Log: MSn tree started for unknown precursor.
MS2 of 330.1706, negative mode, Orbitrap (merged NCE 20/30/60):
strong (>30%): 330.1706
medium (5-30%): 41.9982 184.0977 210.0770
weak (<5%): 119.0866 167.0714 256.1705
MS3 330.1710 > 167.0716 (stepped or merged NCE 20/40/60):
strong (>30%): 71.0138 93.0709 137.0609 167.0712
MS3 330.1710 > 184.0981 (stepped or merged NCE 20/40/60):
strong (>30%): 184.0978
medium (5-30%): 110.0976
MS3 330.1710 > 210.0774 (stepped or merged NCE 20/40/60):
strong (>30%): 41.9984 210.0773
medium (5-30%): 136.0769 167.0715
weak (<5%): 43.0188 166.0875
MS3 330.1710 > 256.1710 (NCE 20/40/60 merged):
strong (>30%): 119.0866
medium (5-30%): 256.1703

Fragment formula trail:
C19H24NO4- -(C10H13NO)-> C9H11O3-
C19H24NO4- -(C10H10O)-> C9H14NO3-
C19H24NO4- -(C9H12)-> C10H12NO4-
C19H24NO4- -(C2H2O3)-> C17H22NO-
Anyone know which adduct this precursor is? [M-H]-. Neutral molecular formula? C19H25NO4. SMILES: CCc1ccccc1CC(=O)NC1CCOC2(C1)CC(C(=O)O)C2.
